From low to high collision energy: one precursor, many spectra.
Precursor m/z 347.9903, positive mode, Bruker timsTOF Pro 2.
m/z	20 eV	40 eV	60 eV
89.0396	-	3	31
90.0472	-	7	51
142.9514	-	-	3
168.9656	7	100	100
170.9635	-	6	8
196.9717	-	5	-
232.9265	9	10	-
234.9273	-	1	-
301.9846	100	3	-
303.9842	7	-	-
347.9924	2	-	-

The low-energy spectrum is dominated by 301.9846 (C11H13BrNO2S+), the high-energy spectrum by 168.9656 (C7H6Br+).
1. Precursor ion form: [M+H]+
2. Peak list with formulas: 301.9846 C11H13BrNO2S+; 232.9265 C7H6BrO2S+; 168.9656 C7H6Br+; 90.0472 C7H6+; 89.0396 C7H5+
3. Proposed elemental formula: C12H14BrNO4S
4. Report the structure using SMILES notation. Cc1ccc(Br)cc1S(=O)(=O)N1CCCC1C(=O)O
